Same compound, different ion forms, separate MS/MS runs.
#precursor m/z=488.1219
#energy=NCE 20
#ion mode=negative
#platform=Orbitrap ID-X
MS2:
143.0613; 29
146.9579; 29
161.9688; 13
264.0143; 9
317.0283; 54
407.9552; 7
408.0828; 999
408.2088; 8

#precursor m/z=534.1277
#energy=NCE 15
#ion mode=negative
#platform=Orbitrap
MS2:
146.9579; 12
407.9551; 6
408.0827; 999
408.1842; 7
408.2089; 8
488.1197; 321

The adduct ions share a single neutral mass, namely 489.1292 from 488.1219 as [M-H]-, 489.1295 from 534.1277 as [M+HCOO]-.
- Determine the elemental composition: C25H23N5O2S2
- Which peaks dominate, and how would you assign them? from the [M+HCOO]- precursor, 488.1197 C25H22N5O2S2-
- Predicted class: 1,4-benzodiazepines
- Report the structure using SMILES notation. N#Cc1ccc2c(c1)CN(S(=O)(=O)c1cccs1)C(Cc1ccccc1)CN2Cc1cnc[nH]1
